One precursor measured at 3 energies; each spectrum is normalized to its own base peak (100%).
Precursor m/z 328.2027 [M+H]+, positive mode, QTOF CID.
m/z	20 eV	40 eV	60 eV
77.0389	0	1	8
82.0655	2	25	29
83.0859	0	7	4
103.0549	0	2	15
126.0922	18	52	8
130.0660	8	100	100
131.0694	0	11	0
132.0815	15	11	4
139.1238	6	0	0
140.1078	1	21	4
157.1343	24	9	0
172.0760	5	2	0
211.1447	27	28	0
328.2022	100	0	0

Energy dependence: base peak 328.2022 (C19H26N3O2+) at low CE -> 130.0660 (C9H8N+) at high CE.
1. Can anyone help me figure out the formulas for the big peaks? 211.1447 C11H19N2O2+; 157.1343 C8H17N2O+; 140.1078 C8H14NO+; 132.0815 C9H10N+; 130.0660 C9H8N+; 126.0922 C7H12NO+; 82.0655 C5H8N+
2. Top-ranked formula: C19H25N3O2
3. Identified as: 2-{1-[3-(1H-indol-1-yl)propanoyl]piperidin-4-yl}-N-methylacetamide
4. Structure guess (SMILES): CNC(=O)CC1CCN(C(=O)CCn2ccc3ccccc32)CC1
